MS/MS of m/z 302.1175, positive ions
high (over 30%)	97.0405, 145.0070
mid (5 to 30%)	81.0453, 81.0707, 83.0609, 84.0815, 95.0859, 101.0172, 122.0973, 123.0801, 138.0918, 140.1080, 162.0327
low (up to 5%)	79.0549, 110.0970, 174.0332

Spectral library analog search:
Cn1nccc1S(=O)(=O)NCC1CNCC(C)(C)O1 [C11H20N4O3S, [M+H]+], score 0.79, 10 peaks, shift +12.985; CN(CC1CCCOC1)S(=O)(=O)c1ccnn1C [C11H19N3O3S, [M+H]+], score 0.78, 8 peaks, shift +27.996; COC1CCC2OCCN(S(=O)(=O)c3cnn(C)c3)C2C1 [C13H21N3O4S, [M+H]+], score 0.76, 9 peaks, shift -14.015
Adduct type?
[M+H]+
Monoisotopic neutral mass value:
301.1096
Formulas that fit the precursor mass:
C12H19N3O4S (+2.0 ppm), C15H18F3NS (-3.3 ppm), C11H22Cl2FN3O (-7.2 ppm); 42 CHNOPSFCl formulas within 10 ppm
Proposed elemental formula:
C12H19N3O4S
Unsaturation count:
5
Please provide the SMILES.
Cn1nccc1S(=O)(=O)N1CCCCC1CCC(=O)O
Instrument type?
Bruker timsTOF Pro 2
CE:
40 eV
CCS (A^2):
234.6
